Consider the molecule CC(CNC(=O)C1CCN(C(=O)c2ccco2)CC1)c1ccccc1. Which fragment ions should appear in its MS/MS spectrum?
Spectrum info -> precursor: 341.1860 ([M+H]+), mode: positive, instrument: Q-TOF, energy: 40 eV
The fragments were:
x=91.0547 y=168 <C7H7+>
x=95.0133 y=999 <C5H3O2+>
x=112.0761 y=32 <C6H10NO+>
x=119.0861 y=62 <C9H11+>
x=124.0401 y=136 <C6H6NO2+>
x=178.0870 y=282 <C10H12NO2+>
x=206.0821 y=24 <C11H12NO3+>
CCS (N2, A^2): 180.2
